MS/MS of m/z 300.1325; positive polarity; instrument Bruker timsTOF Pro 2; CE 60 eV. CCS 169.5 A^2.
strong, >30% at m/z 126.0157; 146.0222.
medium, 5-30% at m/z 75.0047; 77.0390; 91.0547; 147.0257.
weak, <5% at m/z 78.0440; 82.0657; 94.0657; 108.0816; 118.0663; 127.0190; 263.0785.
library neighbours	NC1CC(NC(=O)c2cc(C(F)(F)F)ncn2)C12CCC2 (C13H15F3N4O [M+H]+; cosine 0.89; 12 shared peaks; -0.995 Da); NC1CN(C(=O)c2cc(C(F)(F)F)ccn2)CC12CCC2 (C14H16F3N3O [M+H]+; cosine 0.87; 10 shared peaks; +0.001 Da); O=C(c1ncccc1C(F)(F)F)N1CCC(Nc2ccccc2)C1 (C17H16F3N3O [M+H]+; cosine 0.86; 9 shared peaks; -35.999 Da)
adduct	[M+H]+
candidate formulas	C14H16F3N3O (+2.3 ppm), C13H21ClF3NO (-3.9 ppm), C12H21N5S2 (+4.6 ppm), C17H15F2N3 (+6.1 ppm), C11H17N5O5 (+7.5 ppm); 33 CHNOPSFCl formulas within 10 ppm
formula	C14H16F3N3O
precursor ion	C14H17F3N3O+
smiles	NC1CC(NC(=O)c2cc(C(F)(F)F)ccn2)C12CCC2
